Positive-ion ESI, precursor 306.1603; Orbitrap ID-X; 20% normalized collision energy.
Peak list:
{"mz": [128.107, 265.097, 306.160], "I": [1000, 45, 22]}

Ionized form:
[M+H]+
Neutral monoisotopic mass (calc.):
305.1540
Molecular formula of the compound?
C16H20FN3O2
Parent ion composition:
C16H21FN3O2+
Fragment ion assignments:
128.107 C7H14NO+
Loss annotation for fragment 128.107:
C9H7FN2O
Substructure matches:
tertiary amine, benzene ring, morpholine, aryl fluoride
Structure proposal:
C1C(C)OCCN1C(C)c1nc(-c2ccc(F)c(C)c2)no1
